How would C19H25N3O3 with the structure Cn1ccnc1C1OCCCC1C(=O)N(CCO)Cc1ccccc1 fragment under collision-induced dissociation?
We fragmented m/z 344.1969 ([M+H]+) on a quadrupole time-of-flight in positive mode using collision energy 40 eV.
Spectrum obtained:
m/e | RA | Ion
--- | --- | ---
91.0553 | 20 | C7H7+
109.0406 | 5 | C5H5N2O+
111.0461 | 10 | C6H7O2+
147.0927 | 10 | C9H11N2+
149.1077 | 5 | C9H13N2+
165.0664 | 9 | C8H9N2O2+
165.1033 | 4 | C9H13N2O+
167.1187 | 14 | C9H15N2O+
175.0874 | 8 | C10H11N2O+
193.0978 | 100 | C10H13N2O2+
211.1086 | 5 | 
244.1338 | 6 | C15H18NO2+
Ion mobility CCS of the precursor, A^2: 176.8
